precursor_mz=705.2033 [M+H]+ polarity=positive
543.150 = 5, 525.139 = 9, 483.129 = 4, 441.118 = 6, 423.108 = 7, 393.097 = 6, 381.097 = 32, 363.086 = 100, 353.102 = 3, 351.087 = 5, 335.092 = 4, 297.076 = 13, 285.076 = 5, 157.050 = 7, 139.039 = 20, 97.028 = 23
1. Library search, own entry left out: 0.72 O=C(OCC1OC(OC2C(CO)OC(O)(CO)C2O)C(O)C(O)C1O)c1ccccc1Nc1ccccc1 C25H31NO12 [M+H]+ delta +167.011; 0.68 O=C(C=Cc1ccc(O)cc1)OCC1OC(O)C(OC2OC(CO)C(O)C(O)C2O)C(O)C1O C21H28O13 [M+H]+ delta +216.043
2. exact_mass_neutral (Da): 704.1952
3. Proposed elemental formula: C33H36O17
4. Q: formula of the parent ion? C33H37O17+
5. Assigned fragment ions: 525.139 C27H25O11+; 423.108 C23H19O8+; 381.097 C21H17O7+; 363.086 C21H15O6+; 297.076 C17H13O5+; 157.050 C7H9O4+; 139.039 C7H7O3+; 97.028 C5H5O2+
6. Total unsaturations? 16
7. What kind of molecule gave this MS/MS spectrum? Phenylpropanoids and polyketides > Flavonoids > Flavonoid glycosides
8. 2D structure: COc1c(C2OCC(OC(C)=O)C(OC(C)=O)C2OC(C)=O)c(O)cc2oc(-c3ccc(OC4OC(CO)C(O)C(O)C4O)cc3)cc(=O)c12
9. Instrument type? Orbitrap ID-X
10. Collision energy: NCE 30%
